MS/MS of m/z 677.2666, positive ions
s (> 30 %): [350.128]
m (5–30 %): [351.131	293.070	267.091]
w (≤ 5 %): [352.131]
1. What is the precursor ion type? [2M+Na]+
2. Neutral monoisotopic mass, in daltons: 327.1383
3. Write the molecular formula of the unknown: C18H18FN3O2
4. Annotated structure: O=C(NCc1cccc(NC(=O)c2ccc(F)cc2)c1)NC1CC1
5. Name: N-(3-{[(cyclopropylcarbamoyl)amino]methyl}phenyl)-4-fluorobenzamide
6. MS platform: Bruker timsTOF Pro 2
7. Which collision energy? 60 eV
8. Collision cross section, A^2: 254.7
